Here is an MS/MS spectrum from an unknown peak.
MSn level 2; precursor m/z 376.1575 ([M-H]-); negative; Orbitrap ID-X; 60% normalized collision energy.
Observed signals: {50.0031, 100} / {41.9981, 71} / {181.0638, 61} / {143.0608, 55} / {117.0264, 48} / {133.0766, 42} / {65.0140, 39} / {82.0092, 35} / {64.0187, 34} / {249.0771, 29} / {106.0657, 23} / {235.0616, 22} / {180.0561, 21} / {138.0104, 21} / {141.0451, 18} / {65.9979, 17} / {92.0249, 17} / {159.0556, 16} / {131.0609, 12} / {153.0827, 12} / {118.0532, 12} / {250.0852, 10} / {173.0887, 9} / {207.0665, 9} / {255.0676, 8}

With [M-H]- as the ion type, we get M = 376.1575 + 1.0073 = 377.1648.
Note: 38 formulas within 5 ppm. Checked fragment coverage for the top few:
C21H20FN5O -1.1 ppm, 92%
C16H23N7O2S +3.7 ppm, 83%
C18H21F2N5O2 -4.1 ppm, 93%
Flag: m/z 117.0264 has no C21H20FN5O-derived formula; C18H21F2N5O2 gives C4H3F2N2-.
Since C18H21F2N5O2 explains more fragment intensity than any rival, it was chosen (-4.1 ppm, RDBE 10).
Explaining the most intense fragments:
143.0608 C9H7N2-, loss of C9H13F2N3O2
133.0766 C8H9N2-, loss of C10H11F2N3O2
117.0264 C4H3F2N2-, loss of C14H17N3O2
50.0031 C3N-, loss of C15H20F2N4O2
41.9981 CNO-, loss of C17H20F2N4O; cyanate
Substructures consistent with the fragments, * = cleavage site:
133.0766 *Nc1ccc2c(c1)CCN2*
117.0264 *c1cnn(*)c1C(F)F
Verdict: CC(C)Cn1ncc(C(=O)Nc2ccc3c(c2)CCN3C(N)=O)c1C(F)F (formula C18H21F2N5O2).
